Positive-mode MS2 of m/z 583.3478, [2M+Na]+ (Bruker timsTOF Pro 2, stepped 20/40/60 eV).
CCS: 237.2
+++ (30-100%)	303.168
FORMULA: C15H24N2O3
FRAGMENTS: 303.168 C15H24N2NaO3+
